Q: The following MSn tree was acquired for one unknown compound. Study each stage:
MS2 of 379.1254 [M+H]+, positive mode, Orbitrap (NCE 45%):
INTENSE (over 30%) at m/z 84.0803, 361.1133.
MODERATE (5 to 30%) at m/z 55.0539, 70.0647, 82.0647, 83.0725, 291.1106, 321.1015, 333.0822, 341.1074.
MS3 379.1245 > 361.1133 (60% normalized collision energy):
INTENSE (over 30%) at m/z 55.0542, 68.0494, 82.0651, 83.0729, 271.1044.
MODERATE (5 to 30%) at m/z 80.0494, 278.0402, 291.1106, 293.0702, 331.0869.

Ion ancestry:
C17H17F6N2O+ -(H2O)-> C17H15F6N2+
Based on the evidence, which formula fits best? C17H16F6N2O. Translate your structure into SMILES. c1ccc(C(F)(F)F)c2nc(C(F)(F)F)cc(C(O)C3CCCCN3)c12. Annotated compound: mefloquine.
